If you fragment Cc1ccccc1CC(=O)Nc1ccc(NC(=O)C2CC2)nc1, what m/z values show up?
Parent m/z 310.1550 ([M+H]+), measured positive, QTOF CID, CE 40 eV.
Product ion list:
strong (>30%): 110.0718 133.0401 225.1028 242.1294
medium (5-30%): 105.0454 105.0704 136.0511 292.1453
CCS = 182.1
